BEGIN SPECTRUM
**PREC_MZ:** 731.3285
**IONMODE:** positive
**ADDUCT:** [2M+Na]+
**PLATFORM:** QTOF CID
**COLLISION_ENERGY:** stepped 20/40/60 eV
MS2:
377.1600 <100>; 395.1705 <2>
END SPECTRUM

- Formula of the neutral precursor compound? C19H22N4O3
